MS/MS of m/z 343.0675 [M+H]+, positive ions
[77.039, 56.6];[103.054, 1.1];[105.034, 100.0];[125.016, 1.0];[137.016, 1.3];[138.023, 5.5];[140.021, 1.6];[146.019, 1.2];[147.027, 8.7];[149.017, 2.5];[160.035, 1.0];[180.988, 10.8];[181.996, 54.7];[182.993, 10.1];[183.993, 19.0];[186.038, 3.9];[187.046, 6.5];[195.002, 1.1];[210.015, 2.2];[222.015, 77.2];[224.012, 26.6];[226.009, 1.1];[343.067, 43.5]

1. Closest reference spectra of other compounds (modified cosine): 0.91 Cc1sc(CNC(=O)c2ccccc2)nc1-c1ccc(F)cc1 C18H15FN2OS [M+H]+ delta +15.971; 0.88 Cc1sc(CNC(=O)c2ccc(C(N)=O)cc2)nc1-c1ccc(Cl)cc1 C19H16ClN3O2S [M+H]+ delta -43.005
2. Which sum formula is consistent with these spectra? C18H15ClN2OS
3. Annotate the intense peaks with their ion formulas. 222.015 C11H9ClNS+; 187.046 C11H9NS+; 186.038 C11H8NS+; 105.034 C7H5O+; 77.039 C6H5+
4. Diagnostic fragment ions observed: 105.034 = benzoyl; 77.039 = phenyl
5. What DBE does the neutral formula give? 12
6. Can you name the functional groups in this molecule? amide; benzene ring; thiazole; aryl chloride
7. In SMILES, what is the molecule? Cc1sc(CNC(=O)c2ccccc2)nc1-c1ccc(Cl)cc1
8. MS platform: Bruker timsTOF Pro 2
9. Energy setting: stepped 20/40/60 eV
10. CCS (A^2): 182.9
